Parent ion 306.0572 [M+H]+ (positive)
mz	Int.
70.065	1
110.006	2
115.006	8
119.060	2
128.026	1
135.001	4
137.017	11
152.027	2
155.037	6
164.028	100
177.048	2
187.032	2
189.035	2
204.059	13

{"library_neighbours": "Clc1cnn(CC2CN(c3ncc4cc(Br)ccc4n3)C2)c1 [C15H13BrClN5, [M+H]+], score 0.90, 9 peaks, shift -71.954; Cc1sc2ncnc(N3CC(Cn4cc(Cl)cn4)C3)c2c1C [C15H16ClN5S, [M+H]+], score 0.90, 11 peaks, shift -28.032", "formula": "C13H12ClN5S", "fragments": "204.059 C10H10N3S+; 164.028 C7H6N3S+; 137.017 C6H5N2S+", "rdbe": "10", "groups": "thiophene, pyrazole, pyrimidine, aryl chloride", "smiles": "Clc1cnn(CC2CN(c3ncnc4ccsc34)C2)c1", "name": "4-chloro-1-[(1-{thieno[3,2-d]pyrimidin-4-yl}azetidin-3-yl)methyl]-1H-pyrazole", "instrument": "Orbitrap ID-X", "collision_energy": "60% (normalized)"}
